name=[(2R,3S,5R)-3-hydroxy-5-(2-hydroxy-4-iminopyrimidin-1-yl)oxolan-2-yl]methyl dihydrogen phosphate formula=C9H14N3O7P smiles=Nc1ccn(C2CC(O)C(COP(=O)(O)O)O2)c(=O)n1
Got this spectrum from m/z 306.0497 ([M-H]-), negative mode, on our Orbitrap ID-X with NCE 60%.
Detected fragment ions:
41.998[4];67.030[3];78.958[100];96.969[32];110.035[11]
